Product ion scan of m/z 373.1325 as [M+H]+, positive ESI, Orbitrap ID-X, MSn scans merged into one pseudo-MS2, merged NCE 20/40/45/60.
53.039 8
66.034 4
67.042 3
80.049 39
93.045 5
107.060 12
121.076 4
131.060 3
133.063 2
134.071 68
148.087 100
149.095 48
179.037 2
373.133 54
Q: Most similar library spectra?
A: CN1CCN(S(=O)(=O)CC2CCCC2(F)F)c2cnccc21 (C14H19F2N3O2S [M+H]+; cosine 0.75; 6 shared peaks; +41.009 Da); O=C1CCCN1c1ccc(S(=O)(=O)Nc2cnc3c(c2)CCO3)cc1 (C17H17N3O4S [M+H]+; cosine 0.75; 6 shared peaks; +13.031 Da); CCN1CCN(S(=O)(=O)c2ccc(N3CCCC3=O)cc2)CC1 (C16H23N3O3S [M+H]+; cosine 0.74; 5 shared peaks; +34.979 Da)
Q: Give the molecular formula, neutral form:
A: C18H20N4O3S
Q: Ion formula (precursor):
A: C18H21N4O3S+
Q: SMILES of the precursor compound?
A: Cc1ncc(NS(=O)(=O)c2ccc3c(c2)CCCC(=O)N3)c(C2CC2)n1
